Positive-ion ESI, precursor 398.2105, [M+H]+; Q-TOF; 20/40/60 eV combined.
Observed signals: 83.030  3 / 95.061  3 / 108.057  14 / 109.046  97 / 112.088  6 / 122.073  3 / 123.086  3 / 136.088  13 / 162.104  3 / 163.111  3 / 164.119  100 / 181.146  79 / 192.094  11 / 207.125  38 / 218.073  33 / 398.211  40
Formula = C20H24FN7O
Smiles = Cn1cc(N2CCCC(NC(=O)Nc3ccnn3Cc3ccc(F)cc3)C2)cn1
